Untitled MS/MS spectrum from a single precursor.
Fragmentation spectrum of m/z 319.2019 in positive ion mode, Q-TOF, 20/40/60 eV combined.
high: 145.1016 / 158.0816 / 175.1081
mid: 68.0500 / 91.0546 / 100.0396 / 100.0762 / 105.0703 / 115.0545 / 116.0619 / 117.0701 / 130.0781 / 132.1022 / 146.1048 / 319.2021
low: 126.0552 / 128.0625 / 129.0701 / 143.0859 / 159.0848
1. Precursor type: [M+H]+
2. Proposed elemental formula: C18H26N2O3
3. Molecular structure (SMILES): COC1CN(C(=O)NC2CCC(C)c3ccccc32)CC1OC
